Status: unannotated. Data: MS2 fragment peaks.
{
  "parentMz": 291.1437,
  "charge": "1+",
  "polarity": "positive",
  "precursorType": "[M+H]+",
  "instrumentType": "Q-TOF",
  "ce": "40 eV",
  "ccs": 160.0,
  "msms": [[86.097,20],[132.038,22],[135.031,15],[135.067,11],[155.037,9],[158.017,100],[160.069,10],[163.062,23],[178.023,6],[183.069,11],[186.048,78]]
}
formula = C12H17F3N4O
smiles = CCn1ncc(NC(=O)NC(C)C2CC2)c1C(F)(F)F
